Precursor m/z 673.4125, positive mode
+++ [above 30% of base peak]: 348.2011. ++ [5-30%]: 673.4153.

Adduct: [2M+Na]+
Formula: C15H27N5O3
Fragments: 348.2011 C15H27N5NaO3+
Instrument: Bruker timsTOF Pro 2
Collision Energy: 20 eV
Ccs: 263.7
